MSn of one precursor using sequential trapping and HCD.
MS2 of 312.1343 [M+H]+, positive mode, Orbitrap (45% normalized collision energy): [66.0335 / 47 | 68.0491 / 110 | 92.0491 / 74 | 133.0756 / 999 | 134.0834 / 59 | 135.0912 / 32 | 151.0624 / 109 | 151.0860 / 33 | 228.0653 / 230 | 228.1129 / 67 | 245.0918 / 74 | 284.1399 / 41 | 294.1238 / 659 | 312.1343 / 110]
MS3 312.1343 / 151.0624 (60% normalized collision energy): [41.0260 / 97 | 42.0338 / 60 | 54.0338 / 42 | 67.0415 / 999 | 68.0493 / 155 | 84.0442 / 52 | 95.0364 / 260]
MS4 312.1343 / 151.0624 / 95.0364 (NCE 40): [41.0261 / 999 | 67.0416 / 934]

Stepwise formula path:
C17H18N3O3+, minus C9H9N2O gives C8H9NO2+, minus C3H4O gives C5H5NO+
{"formula": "C17H17N3O3", "smiles": "O1CCOc2ccc(NC(=O)c3cc(C)nc(C4CC4)n3)cc21"}
